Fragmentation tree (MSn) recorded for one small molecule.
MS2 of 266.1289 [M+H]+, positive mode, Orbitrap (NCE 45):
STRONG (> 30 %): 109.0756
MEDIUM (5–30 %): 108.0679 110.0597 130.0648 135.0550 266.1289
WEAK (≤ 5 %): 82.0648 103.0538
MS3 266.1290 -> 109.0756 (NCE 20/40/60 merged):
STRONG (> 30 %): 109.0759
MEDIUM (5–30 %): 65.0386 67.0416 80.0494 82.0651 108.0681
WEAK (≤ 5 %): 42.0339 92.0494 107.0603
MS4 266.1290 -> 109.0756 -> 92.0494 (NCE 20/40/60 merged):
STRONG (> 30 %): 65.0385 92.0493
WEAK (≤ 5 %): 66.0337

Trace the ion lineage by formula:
C16H16N3O+ -(C10H7NO)-> C6H9N2+ -(H3N)-> C6H6N+
Top-ranked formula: C16H15N3O
Predicted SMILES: Cc1ccncc1NC(=O)C(C)c1cccc(C#N)c1
